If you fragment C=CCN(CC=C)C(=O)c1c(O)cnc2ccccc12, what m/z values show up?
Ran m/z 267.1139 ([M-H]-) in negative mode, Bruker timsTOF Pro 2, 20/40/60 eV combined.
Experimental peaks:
m/z (Th) | RelativeIntensity | annotation
:-: | :-: | :-:
96.0816 | 6 | C6H10N-
115.0433 | 18 | C8H5N-
116.0507 | 18 | C8H6N-
128.0500 | 10 | C9H6N-
143.0381 | 27 | C9H5NO-
144.0455 | 92 | C9H6NO-
171.0320 | 20 | C10H5NO2-
182.0604 | 6 | 
209.0720 | 5 | C13H9N2O-
210.0554 | 17 | C13H8NO2-
249.1032 | 9 | C16H13N2O-
267.1132 | 100 | C16H15N2O2-
CCS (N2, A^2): 161.0
